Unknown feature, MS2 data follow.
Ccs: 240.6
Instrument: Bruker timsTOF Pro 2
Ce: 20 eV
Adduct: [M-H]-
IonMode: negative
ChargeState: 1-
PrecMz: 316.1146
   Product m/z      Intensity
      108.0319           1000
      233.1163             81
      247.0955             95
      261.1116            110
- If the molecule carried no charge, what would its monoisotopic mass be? 317.1236
- Deduce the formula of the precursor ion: C13H14N7O3-
- Determine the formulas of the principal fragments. 247.0955 C10H11N6O2-; 233.1163 C10H13N6O-; 108.0319 C3H2N5-
- To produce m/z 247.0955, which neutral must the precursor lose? C3H3NO
- Molecular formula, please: C13H15N7O3
- What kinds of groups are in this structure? amide
- Structure, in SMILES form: CC(C)CC(NC(=O)c1ccon1)c1nc(-c2nnc[nH]2)no1
